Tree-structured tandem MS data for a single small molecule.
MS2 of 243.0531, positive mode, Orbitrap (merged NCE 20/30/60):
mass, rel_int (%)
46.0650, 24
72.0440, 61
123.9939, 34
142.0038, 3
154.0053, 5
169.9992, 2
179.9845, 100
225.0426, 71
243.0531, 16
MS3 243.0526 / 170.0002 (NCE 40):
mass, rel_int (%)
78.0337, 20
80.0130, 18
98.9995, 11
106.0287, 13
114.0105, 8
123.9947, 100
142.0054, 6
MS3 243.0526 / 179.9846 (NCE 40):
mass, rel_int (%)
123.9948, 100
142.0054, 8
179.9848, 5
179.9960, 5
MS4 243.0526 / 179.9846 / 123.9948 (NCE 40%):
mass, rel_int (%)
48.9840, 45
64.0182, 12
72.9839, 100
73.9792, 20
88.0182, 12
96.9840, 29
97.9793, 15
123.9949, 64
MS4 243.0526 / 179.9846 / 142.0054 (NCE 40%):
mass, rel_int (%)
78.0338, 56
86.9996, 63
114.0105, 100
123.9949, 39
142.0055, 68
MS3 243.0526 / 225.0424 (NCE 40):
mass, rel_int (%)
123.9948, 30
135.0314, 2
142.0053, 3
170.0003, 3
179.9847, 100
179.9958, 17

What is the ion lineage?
C10H12ClN2O3+, minus C3H7NO gives C7H5ClNO2+
C10H12ClN2O3+, minus C2H9NO gives C8H3ClNO2+, minus C2O2 gives C6H3ClN+
C10H12ClN2O3+, minus H2O gives C10H10ClN2O2+
{"adduct": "[M+H]+", "formula": "C10H11ClN2O3", "smiles": "CN(C)C(=O)Nc1ccc(Cl)c(C(=O)O)c1"}
